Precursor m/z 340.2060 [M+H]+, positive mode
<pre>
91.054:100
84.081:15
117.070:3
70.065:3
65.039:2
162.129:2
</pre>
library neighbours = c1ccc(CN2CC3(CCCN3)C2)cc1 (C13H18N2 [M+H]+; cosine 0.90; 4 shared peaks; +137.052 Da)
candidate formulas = C15H23F2N7 (+1.2 ppm), C17H29N3O2S (+2.0 ppm), C22H26FNO (-3.3 ppm), C14H27F2N3O4 (+5.2 ppm), C15H28F3N3S (+9.2 ppm); 28 CHNOPSFCl formulas within 10 ppm
formula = C17H29N3O2S
fragments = 117.070 C9H9+, 91.054 C7H7+, 84.081 C5H10N+, 70.065 C4H8N+
diagnostic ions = 91.054 = benzyl/tropylium, 84.081 = tetrahydropyridinium (piperidine type)
rdbe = 5
name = N-[2-(dimethylamino)-3-phenylpropyl]-1-methanesulfonylpiperidin-4-amine
smiles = CN(C)C(CNC1CCN(S(C)(=O)=O)CC1)Cc1ccccc1
instrument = Bruker timsTOF Pro 2
collision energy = 60 eV
ccs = 176.9
